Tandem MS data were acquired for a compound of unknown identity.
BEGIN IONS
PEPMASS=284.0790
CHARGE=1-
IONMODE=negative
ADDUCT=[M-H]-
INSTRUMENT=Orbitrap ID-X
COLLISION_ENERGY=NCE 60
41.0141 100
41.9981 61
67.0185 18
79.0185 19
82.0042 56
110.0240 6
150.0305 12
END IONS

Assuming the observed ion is [M-H]-, M is 284.0790 + 1.0073 = 285.0863 Da.
We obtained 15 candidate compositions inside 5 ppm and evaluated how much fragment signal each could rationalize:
C13H11N5O3 +0.3 ppm, 100%
C8H12ClN9O +3.3 ppm, 100%
C10H12FN5O4 -3.7 ppm, 100%
Tied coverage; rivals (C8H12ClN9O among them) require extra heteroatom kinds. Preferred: C13H11N5O3, +0.3 ppm, RDBE 11.
Annotated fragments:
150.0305 C6H4N3O2-, loss of C7H6N2O
82.0042 C2N3O-, loss of C11H10N2O2
67.0185 C4H3O-, loss of C9H7N5O2
41.9981 CNO-, loss of C12H10N4O2; cyanate
41.0141 CHN2-, loss of C12H9N3O3
Observed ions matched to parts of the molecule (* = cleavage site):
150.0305 *Nc1nnc(-c2ccco2)o1
82.0042 *Nc1nnc(*)o1
67.0185 *c1ccco1
It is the C13H11N5O3 compound drawn as O=C(NCc1ccccn1)Nc1nnc(-c2ccco2)o1.
